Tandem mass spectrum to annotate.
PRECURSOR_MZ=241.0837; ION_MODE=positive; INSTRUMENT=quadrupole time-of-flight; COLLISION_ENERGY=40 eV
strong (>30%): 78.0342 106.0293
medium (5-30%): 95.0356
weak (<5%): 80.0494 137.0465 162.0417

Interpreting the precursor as [M+H]+ gives M = 241.0837 - 1.0073, i.e. 240.0764 Da.
Accurate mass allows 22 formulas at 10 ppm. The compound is C11H8N6O (+1.9 ppm, 11 rings plus double bonds).
Fragment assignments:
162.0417 C6H4N5O+, loss of C5H5N
106.0293 C6H4NO+, loss of C5H5N5
78.0342 C5H4N+, loss of C6H5N5O
These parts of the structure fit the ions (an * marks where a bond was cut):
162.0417 *C(=O)Nc1ccnc2ncnn12
106.0293 *C(=O)c1cccnc1
78.0342 *c1cccnc1
Note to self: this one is O=C(Nc1ccnc2ncnn12)c1cccnc1, C11H8N6O.
